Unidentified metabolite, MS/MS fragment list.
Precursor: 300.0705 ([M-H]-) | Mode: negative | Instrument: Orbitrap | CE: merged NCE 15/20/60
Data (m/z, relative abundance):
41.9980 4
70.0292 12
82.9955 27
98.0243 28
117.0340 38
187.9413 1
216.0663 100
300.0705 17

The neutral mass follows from [M-H]- as 300.0705 + 1.0073 = 301.0778 Da.
Q: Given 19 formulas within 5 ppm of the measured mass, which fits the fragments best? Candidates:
C9H15N7OS2 -0.6 ppm, 86%
C7H17FN5O3PS +1.3 ppm, 99%
C16H15NO3S +1.7 ppm, 99%
C13H16FNO4S -2.1 ppm, 99%
Candidate C16H15NO3S preferred (+1.7 ppm, RDBE 10); candidates such as C13H16FNO4S achieve the same coverage only with more heteroatom kinds.
Assigned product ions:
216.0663 C12H10NO3-, loss of C4H4S
117.0340 C8H5O-, loss of C8H9NO2S
98.0243 C4H4NO2-, loss of C12H10OS
82.9955 C4H3S-, loss of C12H11NO3
70.0292 C3H4NO-, loss of C13H10O2S
41.9980 CNO-, loss of C15H14O2S; cyanate
Substructures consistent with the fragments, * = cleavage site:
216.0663 *C(C)(O)CNC(=O)c1cc2ccccc2o1
117.0340 *c1cc2ccccc2o1
98.0243 *C(=O)NCC(*)(C)O
82.9955 *c1cccs1
The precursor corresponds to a C16H15NO3S species with structure CC(O)(CNC(=O)c1cc2ccccc2o1)c1cccs1.
